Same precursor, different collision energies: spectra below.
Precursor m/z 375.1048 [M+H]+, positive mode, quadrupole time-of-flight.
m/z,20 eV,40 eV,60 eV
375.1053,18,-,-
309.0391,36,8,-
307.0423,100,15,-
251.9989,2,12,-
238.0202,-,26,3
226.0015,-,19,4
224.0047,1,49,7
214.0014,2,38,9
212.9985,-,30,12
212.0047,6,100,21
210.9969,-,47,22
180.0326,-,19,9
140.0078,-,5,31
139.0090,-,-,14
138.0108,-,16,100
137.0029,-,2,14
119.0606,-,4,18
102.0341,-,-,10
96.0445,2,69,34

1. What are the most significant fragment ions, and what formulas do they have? 307.0423 C13H12ClN4OS+, 238.0202 C10H9ClN3S+, 224.0047 C9H7ClN3S+, 212.0047 C8H7ClN3S+, 180.0326 C8H7ClN3+, 119.0606 C7H7N2+, 96.0445 C5H6NO+
2. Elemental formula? C18H19ClN4OS
3. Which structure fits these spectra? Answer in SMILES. Cc1cc(CSc2nnc(-c3ccccc3Cl)n2C2CCCC2)on1
